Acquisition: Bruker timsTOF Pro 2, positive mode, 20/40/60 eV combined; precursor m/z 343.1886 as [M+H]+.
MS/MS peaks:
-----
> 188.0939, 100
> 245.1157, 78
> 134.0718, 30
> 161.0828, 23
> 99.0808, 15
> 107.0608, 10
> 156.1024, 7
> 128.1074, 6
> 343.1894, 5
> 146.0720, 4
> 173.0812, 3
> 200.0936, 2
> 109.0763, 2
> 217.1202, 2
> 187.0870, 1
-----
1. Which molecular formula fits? C17H22N6O2
2. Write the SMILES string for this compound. Cc1cc(C)n2ncc(-c3noc(CNC(=O)CC(C)(C)C)n3)c2n1
